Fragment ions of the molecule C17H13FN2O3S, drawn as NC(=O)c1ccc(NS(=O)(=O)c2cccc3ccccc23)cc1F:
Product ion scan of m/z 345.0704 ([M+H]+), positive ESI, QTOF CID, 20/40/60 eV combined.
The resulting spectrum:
- S 30-100%: 127.0546 [C10H7+]; 137.0275; 154.0541; 345.0708 [C17H14FN2O3S+]
- M 5-30%: 109.0323; 110.0167; 191.0165 [C10H7O2S+]; 328.0436 [C17H11FNO3S+]
Collision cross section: 180.6
